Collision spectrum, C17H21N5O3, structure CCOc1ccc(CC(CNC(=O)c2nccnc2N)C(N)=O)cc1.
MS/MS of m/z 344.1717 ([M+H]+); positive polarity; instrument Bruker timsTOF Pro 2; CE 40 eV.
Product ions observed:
big peaks (30-100%): 189.0916, 151.0620, 135.0808, 133.0652, 122.0355, 107.0496, 94.0408 | mid-size peaks (5-30%): 105.0705
